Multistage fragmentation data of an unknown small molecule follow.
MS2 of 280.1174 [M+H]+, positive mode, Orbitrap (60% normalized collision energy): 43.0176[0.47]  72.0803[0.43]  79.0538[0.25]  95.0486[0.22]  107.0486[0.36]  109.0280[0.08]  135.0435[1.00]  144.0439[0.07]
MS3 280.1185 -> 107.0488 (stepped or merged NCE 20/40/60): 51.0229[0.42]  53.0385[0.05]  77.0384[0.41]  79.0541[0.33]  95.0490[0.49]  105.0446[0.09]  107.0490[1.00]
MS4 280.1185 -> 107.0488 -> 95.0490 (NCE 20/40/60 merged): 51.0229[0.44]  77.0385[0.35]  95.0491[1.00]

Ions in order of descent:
C14H18NO5+ -(C7H11NO4)-> C7H7O+ -(C)-> C6H7O+
Molecular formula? C14H17NO5. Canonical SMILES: C1Oc2ccccc2OC1C(=O)N(CCC)CC(=O)O.
